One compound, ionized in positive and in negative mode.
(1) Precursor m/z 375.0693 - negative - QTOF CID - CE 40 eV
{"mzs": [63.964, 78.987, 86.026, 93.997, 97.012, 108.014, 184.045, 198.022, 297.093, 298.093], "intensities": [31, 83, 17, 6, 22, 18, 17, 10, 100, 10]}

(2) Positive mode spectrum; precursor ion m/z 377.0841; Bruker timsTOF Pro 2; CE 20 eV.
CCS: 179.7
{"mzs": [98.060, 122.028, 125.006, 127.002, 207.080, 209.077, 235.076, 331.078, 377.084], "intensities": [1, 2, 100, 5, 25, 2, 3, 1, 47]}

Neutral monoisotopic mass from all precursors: 376.0766 from 375.0693 as [M-H]-; 376.0768 from 377.0841 as [M+H]+.
Formula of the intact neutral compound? C14H20N2O6S2. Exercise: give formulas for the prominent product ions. from the [M-H]- precursor, 297.093 C13H17N2O4S-, 108.014 C2H6NO2S-, 97.012 C5H5S-, 78.987 CH3O2S-, 63.964 O2S-. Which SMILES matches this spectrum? O=C(O)CN(CC1CN(C(=O)c2ccc(C)s2)CCO1)S(C)(=O)=O.
